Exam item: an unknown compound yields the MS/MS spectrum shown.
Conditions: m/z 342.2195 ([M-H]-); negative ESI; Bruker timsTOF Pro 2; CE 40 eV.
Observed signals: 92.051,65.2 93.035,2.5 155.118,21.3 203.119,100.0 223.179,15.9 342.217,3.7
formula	C20H29N3O2
smiles	CC1CCCN(CC(=O)N2CCC(C(=O)Nc3ccccc3)CC2)C1
